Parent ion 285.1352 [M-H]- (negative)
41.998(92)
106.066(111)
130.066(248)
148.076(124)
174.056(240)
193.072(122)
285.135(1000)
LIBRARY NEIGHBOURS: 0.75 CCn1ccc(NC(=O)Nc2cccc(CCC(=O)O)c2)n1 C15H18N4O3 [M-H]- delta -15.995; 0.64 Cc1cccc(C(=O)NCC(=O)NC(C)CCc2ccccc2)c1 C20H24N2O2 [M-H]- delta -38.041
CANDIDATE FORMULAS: C15H26OS2 (-0.1 ppm), C10H19ClN8 (+1.2 ppm), C15H18N4O2 (-1.7 ppm), C8H18N10S (-4.1 ppm); 12 CHNOPSFCl formulas within 5 ppm
FORMULA: C15H18N4O2
FRAGMENTS: 193.072 C8H9N4O2-, 174.056 C10H8NO2-, 148.076 C9H10NO-, 130.066 C9H8N-, 106.066 C7H8N-
GROUPS: amide, benzene ring, pyrazole
SMILES: O=C(NCC(=O)NCc1ccn(C)n1)c1ccc(C)cc1
INSTRUMENT: Orbitrap ID-X, MSn scans merged into one pseudo-MS2
COLLISION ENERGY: stepped or merged NCE 20/30/40/60
